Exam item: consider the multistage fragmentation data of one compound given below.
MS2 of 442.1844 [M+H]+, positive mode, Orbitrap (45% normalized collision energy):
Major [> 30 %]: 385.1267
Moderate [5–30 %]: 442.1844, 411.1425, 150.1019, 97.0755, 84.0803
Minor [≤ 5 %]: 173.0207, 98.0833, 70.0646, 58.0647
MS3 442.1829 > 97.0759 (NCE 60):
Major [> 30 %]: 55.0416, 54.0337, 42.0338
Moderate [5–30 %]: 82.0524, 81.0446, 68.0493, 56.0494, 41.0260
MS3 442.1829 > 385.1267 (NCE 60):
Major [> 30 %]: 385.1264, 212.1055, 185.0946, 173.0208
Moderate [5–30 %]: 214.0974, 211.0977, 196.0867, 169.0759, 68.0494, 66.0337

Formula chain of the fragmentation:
C23H23F3N5O+ -(C18H14F3N3O)-> C5H9N2+
C23H23F3N5O+ -(C3H7N)-> C20H16F3N4O+
{"formula": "C23H22F3N5O", "smiles": "CN1CCN(c2ccc(-c3cccc(NC(=O)c4ccc(C(F)(F)F)cc4)c3)nn2)CC1"}
